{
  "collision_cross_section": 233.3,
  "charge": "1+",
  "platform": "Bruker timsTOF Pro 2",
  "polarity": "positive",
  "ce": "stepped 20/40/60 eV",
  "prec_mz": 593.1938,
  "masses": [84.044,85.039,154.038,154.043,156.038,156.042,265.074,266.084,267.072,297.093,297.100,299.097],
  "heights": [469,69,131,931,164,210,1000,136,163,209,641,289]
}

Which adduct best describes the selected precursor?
[2M+H]+
Which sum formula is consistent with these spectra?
C14H17ClN2O3
Give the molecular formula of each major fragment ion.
297.100 C14H18ClN2O3+; 265.074 C13H14ClN2O2+; 154.043 C8H9ClN+
What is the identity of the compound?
(2R)-N-[2-(3-chlorophenyl)-2-methoxyethyl]-5-oxopyrrolidine-2-carboxamide
Inferred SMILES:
COC(CNC(=O)C1CCC(=O)N1)c1cccc(Cl)c1
